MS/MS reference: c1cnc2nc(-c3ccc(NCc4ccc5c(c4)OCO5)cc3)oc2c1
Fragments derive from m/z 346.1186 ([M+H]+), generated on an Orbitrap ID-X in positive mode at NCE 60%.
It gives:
79.054 / 0.045 "C6H7+", 81.033 / 0.052 "C5H5O+", 95.049 / 0.024 "C6H7O+", 135.044 / 0.820 "C8H7O2+", 184.063 / 0.313, 198.066 / 0.026, 211.074 / 1.000, 212.082 / 0.056 "C12H10N3O+", 346.119 / 0.030 "C20H16N3O3+"
